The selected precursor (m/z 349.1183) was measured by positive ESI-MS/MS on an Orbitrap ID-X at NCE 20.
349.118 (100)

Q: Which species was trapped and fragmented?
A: [M+H]+
Q: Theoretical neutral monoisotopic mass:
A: 348.1110
Q: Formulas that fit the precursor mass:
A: C20H16N2O4 (0.0 ppm), C13H22ClN4O3P (-2.2 ppm), C16H20F3O3P (+2.3 ppm), C10H22F2N4O3S2 (+2.5 ppm); 48 CHNOPSFCl formulas within 5 ppm
Q: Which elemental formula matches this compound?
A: C20H16N2O4
